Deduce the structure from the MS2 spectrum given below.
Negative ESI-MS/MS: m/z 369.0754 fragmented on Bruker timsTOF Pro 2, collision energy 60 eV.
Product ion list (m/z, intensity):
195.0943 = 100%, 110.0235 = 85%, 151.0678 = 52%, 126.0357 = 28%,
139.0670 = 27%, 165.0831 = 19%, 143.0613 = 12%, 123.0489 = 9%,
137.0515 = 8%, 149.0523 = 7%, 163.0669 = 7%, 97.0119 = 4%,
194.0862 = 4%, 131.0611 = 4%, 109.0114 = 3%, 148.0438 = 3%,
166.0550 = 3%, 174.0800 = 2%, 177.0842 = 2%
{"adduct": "[M-H]-", "formula": "C16H19FN2O3S2", "smiles": "Cc1cc(S(=O)(=O)Nc2cc(F)cc(N3CCOCC3)c2)c(C)s1"}
